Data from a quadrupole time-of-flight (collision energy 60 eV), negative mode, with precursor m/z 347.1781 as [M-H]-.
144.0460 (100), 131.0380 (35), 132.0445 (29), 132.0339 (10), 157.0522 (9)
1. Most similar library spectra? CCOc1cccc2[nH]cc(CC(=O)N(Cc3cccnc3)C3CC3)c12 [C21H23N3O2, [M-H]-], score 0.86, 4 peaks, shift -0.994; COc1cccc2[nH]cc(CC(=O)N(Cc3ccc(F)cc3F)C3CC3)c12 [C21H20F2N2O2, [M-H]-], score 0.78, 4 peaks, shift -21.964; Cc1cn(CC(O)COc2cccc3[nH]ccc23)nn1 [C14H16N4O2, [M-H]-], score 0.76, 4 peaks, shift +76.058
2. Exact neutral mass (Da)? 348.1838
3. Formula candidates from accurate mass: C10H27F2N6O3P (+1.0 ppm), C22H24N2O2 (+4.6 ppm), C19H28ClF3 (+6.4 ppm), C19H25F5 (-6.5 ppm), C17H24F4N2O (+8.3 ppm); 40 CHNOPSFCl formulas within 10 ppm
4. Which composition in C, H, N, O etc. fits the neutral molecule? C22H24N2O2
5. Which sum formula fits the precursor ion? C22H23N2O2-
6. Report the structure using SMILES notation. CCOc1cccc2[nH]cc(CC(=O)N(Cc3ccccc3)C3CC3)c12
